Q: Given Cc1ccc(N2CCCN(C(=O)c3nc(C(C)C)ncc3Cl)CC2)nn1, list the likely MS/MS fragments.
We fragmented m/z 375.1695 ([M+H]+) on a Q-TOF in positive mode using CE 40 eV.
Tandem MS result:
Ion m/z:
375.1704,150.1032,212.0590,155.0378,240.0907,122.0723,332.1286,136.0877,219.1248,183.0328,148.0882,182.0489,176.1193,112.9908,177.1149,157.0538,226.0747,238.0748,191.1295,266.1061
I:
100,76,53,52,33,26,22,20,17,15,15,15,12,11,9,6,6,6,6,5
CCS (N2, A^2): 181.8
